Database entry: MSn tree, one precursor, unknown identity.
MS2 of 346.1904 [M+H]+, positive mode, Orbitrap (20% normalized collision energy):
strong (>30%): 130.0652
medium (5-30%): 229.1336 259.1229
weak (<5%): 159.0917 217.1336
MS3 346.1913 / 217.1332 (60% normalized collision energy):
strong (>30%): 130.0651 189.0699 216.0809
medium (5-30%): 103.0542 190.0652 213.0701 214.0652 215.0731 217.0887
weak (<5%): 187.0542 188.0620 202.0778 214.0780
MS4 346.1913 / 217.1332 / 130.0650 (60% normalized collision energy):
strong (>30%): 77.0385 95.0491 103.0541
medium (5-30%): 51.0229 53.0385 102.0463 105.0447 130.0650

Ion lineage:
C22H24N3O+, minus C9H7N gives C13H17N2O+, minus C4H9NO gives C9H8N+
1. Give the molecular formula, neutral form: C22H23N3O
2. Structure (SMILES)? CCCC(=O)N(Cc1cccc2[nH]ccc12)Cc1cccc2[nH]ccc12
